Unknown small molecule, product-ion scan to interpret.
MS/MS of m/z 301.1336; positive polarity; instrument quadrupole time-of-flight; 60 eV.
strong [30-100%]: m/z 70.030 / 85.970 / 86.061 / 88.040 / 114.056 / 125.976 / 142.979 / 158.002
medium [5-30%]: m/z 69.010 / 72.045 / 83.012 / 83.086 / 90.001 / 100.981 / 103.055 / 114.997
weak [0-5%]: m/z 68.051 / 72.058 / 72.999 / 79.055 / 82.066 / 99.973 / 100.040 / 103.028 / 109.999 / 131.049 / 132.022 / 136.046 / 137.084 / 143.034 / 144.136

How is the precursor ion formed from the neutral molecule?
[M+H]+
Identify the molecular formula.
C12H20N4O3S
Library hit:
N-(5-methoxy-1,3,4-thiadiazol-2-yl)-3-(2-methylpropyl)morpholine-4-carboxamide
Structure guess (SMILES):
C1OCCN(C(=O)Nc2nnc(OC)s2)C1CC(C)C
